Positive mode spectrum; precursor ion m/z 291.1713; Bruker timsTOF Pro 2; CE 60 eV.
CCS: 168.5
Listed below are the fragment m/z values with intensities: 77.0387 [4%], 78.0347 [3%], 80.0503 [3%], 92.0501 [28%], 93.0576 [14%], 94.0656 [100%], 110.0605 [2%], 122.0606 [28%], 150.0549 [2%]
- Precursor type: [M+H]+
- Mass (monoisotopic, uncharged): 290.1630
- Ion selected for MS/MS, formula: C16H23N2O3+
- Can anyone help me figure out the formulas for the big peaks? 122.0606 C7H8NO+, 94.0656 C6H8N+, 93.0576 C6H7N+, 92.0501 C6H6N+, 78.0347 C5H4N+, 77.0387 C6H5+
- Peak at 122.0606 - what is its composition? C7H8NO+
- What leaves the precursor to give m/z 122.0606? C9H15NO2
- Which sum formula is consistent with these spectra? C16H22N2O3
- Number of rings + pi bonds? 7
- functional_groups: amide; pyridine; pyrrolidine
- Identified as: 4-methyl-1-(2-{7-oxa-2-azaspiro[4.5]decan-2-yl}-2-oxoethyl)-1,2-dihydropyridin-2-one
- Any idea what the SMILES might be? c1c(C)ccn(CC(=O)N2CCC3(CCCOC3)C2)c1=O
